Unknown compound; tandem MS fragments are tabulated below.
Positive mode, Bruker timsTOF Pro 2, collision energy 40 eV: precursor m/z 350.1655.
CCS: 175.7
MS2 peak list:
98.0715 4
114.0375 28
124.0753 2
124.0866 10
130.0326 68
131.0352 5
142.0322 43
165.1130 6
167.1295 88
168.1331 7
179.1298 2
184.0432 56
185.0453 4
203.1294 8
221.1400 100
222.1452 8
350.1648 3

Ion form [M+H]+; neutral M computed as 350.1655 - 1.0073 = 349.1582.
Formula: C16H23N5O2S, +2.8 ppm, RDBE 8 (one of 52 candidates at 10 ppm).
Identify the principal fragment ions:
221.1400 C11H17N4O+, loss of C5H7NOS
184.0432 C8H10NO2S+, loss of C8H14N4
167.1295 C8H15N4+, loss of C8H9NO2S
142.0322 C6H8NOS+, loss of C10H16N4O
130.0326 C5H8NOS+, loss of C11H16N4O
The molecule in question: 4,5-dimethyl-3-{3-[4-(1-methyl-1H-imidazol-2-yl)piperazin-1-yl]-3-oxopropyl}-2,3-dihydro-1,3-thiazol-2-one (C16H23N5O2S), SMILES N1(c2nccn2C)CCN(C(=O)CCn2c(C)c(C)sc2=O)CC1.
